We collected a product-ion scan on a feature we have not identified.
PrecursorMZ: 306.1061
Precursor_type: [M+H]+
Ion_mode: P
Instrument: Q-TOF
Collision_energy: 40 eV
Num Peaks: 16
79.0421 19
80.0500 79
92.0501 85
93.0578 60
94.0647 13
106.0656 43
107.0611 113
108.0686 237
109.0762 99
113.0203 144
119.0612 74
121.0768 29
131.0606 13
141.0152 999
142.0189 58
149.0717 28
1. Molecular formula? C15H13F2N3O2
2. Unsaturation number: 10
3. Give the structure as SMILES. N(Cc1ccncc1)C(=O)CNC(=O)c1cc(F)cc(F)c1
